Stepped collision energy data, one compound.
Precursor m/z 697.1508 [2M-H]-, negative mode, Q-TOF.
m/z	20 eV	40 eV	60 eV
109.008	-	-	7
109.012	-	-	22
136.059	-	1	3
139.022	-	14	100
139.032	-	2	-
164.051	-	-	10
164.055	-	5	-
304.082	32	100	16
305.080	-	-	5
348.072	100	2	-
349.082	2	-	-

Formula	C17H16FNO4S
Smiles	O1CCc2sc(C(=O)NC(C)(C(=O)O)c3ccc(F)cc3)cc2C1
